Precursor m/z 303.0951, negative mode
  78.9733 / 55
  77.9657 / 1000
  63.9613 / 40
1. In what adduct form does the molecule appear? [M-H]-
2. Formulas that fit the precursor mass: C11H20N4O2S2 (-1.3 ppm), C9H11F3N8O (+5.2 ppm), C9H17N6O4P (-8.3 ppm); 52 CHNOPSFCl formulas within 10 ppm
3. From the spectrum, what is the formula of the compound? C11H20N4O2S2
4. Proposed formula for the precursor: C11H19N4O2S2-
5. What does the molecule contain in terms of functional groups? secondary amine; sulfonamide; piperidine; thiazole
6. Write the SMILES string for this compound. C1CC(NC(C)C)CCN1c1ncc(S(N)(=O)=O)s1
7. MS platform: Bruker timsTOF Pro 2
8. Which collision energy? 60 eV
9. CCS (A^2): 181.7
